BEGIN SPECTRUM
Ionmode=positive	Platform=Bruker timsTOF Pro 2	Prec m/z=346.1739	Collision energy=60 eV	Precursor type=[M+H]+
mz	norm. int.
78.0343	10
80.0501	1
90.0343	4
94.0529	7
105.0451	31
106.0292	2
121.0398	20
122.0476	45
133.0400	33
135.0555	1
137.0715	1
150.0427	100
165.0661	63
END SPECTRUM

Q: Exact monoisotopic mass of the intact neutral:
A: 345.1664
Q: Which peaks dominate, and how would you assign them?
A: 165.0661 C8H9N2O2+, 150.0427 C7H6N2O2+, 133.0400 C7H5N2O+, 122.0476 C6H6N2O+, 121.0398 C6H5N2O+, 105.0451 C6H5N2+, 94.0529 C5H6N2+, 78.0343 C5H4N+
Q: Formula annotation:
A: C16H22F3N3O2
Q: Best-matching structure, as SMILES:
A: COc1ccc(NC(=O)N2CCC(C(F)(F)F)C(C)(C)C2)c(C)n1
